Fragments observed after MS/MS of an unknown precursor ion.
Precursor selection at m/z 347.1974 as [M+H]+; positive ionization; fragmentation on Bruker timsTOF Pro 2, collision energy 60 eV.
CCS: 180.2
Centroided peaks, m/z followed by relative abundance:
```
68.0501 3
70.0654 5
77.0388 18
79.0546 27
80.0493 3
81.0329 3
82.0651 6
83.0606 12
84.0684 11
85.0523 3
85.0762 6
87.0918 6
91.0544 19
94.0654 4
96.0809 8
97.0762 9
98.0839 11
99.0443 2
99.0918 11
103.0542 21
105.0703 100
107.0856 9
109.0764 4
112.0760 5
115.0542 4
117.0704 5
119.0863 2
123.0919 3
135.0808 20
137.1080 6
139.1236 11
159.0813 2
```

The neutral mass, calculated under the [M+H]+ assumption, is 347.1974 - 1.0073 = 346.1901 Da.
Accurate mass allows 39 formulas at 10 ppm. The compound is C19H26N2O4 (+2.5 ppm, 8 rings plus double bonds).
Which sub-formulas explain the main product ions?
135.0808 C9H11O+, loss of C10H16N2O3
105.0703 C8H9+, loss of C11H18N2O4
103.0542 C8H7+, loss of C11H20N2O4
91.0544 C7H7+, loss of C12H20N2O4
83.0606 C4H7N2+, loss of C15H20O4
79.0546 C6H7+, loss of C13H20N2O4
77.0388 C6H5+, loss of C13H22N2O4; phenyl
Substructure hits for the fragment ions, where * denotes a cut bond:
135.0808 *COc1cc(C)cc(C)c1
105.0703 *c1cc(C)cc(C)c1
103.0542 *c1cc(C)cc(C)c1
83.0606 *N1CCN(*)CC1
Assigned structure Cc1cc(C)cc(OCC(=O)N2CCN(C(C(=O)O)C3CC3)CC2)c1; molecular formula C19H26N2O4.
